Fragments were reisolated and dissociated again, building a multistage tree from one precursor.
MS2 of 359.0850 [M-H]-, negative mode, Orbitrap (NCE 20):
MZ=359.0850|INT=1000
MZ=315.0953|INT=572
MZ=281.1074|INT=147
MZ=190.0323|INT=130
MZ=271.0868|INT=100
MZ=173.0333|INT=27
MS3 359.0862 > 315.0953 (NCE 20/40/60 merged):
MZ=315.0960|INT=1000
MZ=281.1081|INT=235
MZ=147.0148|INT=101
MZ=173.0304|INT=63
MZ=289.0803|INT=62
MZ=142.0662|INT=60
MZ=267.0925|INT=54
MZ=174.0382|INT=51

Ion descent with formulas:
C21H15N2O2S- -(CO2)-> C20H15N2S-
formula: C21H16N2O2S
smiles: CC1SC2(C(=O)Nc3ccccc32)N(c2ccc3ccccc3c2)C1=O
